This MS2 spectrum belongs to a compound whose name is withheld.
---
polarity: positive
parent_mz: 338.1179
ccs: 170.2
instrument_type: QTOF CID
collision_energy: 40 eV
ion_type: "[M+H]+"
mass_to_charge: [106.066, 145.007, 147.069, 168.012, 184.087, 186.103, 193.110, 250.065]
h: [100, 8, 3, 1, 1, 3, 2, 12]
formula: C15H19N3O4S
smiles: CCC(Cc1ccc(NS(=O)(=O)c2ccn(C)n2)cc1)C(=O)O
